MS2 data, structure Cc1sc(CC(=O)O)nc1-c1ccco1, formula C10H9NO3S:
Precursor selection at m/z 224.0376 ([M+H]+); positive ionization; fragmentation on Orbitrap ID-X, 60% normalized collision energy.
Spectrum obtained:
66.0463;0.11
77.0385;0.24
109.0106;0.11
110.0184;0.31
117.0573;0.09
138.0135;1.00
150.0373;0.28 [C8H8NS+]
178.0323;0.19 [C9H8NOS+]
